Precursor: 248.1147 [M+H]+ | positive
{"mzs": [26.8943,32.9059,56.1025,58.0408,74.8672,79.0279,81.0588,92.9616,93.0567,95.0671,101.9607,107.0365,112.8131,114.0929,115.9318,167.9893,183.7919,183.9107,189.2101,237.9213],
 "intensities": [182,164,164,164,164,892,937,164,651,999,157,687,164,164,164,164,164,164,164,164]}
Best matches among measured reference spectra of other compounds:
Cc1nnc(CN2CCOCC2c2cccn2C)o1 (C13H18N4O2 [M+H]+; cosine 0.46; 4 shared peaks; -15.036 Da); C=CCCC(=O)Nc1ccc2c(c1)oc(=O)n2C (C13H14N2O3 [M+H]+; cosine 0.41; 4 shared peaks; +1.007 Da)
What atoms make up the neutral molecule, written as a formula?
C11H13N5O2
Product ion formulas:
107.0365 C4H3N4+, 93.0567 C6H7N+, 81.0588 C5H7N+
Compound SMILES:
N#Cc1ncn(CC(=O)N2CC(O)(C3CC3)C2)n1
Which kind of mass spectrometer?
Bruker timsTOF Pro 2
Collision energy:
60 eV
